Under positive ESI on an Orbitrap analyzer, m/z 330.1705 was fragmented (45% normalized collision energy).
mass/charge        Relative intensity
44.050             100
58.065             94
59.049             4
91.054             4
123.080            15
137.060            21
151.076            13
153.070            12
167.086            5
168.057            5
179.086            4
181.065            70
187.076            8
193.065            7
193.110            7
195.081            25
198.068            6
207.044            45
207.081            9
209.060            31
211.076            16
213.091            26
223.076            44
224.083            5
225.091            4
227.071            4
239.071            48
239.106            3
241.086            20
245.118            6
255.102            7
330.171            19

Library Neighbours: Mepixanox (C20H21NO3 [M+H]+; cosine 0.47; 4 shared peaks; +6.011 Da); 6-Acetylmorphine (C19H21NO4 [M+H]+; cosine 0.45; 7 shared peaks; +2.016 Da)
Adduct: [M+H]+
Neutral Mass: 329.1627
Candidate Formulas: C19H23NO4 (+1.6 ppm), C20H19N5 (-2.5 ppm), C14H24ClN5O2 (+4.2 ppm); 17 CHNOPSFCl formulas within 5 ppm
Formula: C19H23NO4
Fragments: 239.071 C15H11O3+; 223.076 C15H11O2+; 213.091 C14H13O2+; 209.060 C14H9O2+; 195.081 C14H11O+; 181.065 C13H9O+; 58.065 C3H8N+; 44.050 C2H6N+
Class: Alkaloids and derivatives / Morphinans
Name: Sinomenine
Smiles: COC1=CC2C3Cc4ccc(OC)c(O)c4C2(CCN3C)CC1=O
Main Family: Menispermaceae
